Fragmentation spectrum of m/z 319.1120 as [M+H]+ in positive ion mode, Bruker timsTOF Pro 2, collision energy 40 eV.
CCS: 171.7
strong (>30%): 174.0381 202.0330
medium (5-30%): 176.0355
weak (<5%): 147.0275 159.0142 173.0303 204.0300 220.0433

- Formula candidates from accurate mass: C11H21F3N2OS2 (-0.1 ppm), C16H18N2O3S (+2.9 ppm), C9H12F6N6 (+6.2 ppm), C11H22ClF2N2O2P (-8.9 ppm); 66 CHNOPSFCl formulas within 10 ppm
- Which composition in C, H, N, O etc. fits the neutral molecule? C16H18N2O3S
- Structure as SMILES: C(C(=O)O)N(CCC)C(=O)c1cccc(-c2nc(C)cs2)c1
